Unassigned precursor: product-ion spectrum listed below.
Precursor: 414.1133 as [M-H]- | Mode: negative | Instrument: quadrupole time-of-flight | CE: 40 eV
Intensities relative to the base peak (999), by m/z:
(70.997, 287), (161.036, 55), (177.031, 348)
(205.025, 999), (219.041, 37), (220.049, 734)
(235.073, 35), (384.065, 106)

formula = C20H21N3O5S
smiles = CNC(=O)c1cc(OC)c(OC)cc1NC(=O)c1sc(-c2ccc(C)o2)nc1C
name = N-[4,5-dimethoxy-2-(methylcarbamoyl)phenyl]-4-methyl-2-(5-methylfuran-2-yl)-1,3-thiazole-5-carboxamide
